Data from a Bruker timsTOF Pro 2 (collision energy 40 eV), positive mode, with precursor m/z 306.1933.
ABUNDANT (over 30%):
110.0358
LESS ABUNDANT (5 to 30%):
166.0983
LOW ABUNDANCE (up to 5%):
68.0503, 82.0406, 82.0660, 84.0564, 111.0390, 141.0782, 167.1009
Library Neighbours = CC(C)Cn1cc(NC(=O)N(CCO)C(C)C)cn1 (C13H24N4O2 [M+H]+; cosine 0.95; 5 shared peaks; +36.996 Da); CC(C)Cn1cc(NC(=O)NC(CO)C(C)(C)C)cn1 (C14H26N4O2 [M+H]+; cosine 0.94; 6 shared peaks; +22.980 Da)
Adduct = [M+H]+
Candidate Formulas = C15H23N5O2 (+2.8 ppm), C14H28ClN3O2 (-3.2 ppm), C15H31NOS2 (+4.3 ppm), C14H27NO6 (+7.2 ppm); 11 CHNOPSFCl formulas within 10 ppm
Formula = C15H23N5O2
Fragments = 166.0983 C8H12N3O+; 110.0358 C4H4N3O+; 82.0660 C5H8N+
Smiles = Cc1onc(C)c1CN(C)C(=O)Nc1cnn(CC(C)C)c1
Name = 1-[(3,5-dimethyl-1,2-oxazol-4-yl)methyl]-1-methyl-3-[1-(2-methylpropyl)-1H-pyrazol-4-yl]urea
